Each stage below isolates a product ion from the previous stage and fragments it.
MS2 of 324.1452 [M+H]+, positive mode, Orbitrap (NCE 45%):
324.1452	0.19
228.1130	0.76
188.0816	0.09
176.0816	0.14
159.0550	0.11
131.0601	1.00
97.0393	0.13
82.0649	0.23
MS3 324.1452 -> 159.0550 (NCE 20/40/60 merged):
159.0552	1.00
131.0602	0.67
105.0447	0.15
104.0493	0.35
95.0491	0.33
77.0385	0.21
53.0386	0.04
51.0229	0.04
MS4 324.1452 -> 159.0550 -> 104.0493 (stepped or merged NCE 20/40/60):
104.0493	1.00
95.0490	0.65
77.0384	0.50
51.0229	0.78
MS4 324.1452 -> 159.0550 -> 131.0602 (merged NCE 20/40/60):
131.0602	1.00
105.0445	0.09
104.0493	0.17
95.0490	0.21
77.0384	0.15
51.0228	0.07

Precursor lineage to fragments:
C17H18N5O2+ -(C8H11N3O)-> C9H7N2O+ -(C2HNO)-> C7H6N+
C17H18N5O2+ -(C8H11N3O)-> C9H7N2O+ -(CO)-> C8H7N2+
Formula: C17H17N5O2
Smiles: O=C(Cn1cnc2ccccc21)N1CCC(Oc2cnccn2)C1
